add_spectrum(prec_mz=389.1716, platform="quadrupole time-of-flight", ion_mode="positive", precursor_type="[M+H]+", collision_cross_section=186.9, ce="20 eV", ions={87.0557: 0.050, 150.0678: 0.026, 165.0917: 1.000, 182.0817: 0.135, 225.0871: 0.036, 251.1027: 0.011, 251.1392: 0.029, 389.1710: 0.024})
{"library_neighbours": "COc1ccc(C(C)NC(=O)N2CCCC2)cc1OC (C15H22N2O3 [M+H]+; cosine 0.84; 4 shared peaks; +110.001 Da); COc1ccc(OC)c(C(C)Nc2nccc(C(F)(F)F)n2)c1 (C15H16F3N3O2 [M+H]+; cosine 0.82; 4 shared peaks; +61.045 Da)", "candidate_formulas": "C20H24N2O6 (+2.3 ppm), C16H28F3O5P (+4.3 ppm), C16H26ClFN6S (+8.0 ppm); 108 CHNOPSFCl formulas within 10 ppm", "formula": "C20H24N2O6", "groups": "methoxy, urea, benzene ring", "smiles": "COc1ccc(OC)c(C(C)NC(=O)NCCOc2ccc3c(c2)OCO3)c1", "name": "3-[2-(1,3-dioxaindan-5-yloxy)ethyl]-1-[1-(2,5-dimethoxyphenyl)ethyl]urea"}
